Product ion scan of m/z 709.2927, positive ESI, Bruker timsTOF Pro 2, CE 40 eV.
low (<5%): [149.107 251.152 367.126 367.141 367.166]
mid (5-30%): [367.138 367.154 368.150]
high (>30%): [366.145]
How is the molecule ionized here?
[2M+Na]+
Neutral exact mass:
343.1532
Deduce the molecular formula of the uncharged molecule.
C18H21N3O4
Elucidated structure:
CN(Cc1ccc2c(c1)OCO2)C(=O)C1CCCOC1c1cn[nH]c1
